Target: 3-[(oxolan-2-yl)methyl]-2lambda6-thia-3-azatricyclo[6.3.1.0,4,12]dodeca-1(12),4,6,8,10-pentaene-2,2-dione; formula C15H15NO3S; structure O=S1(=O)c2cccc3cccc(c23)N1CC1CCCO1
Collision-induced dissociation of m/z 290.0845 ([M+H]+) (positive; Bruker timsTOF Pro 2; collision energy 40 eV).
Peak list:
- 127.055; 100 = C10H7+
- 154.066; 79 = C11H8N+
- 115.055; 70
- 142.066; 56 = C10H8N+
- 218.028; 34 = C11H8NO2S+
- 167.074; 30
- 180.082; 28 = C13H10N+
- 85.065; 27 = C5H9O+
- 173.030; 26 = C10H7NS+
- 172.022; 14 = C10H6NS+
- 192.081; 12 = C14H10N+
- 193.088; 12
- 67.055; 11 = C5H7+
- 170.061; 10
- 207.103; 9
- 165.070; 9 = C13H9+
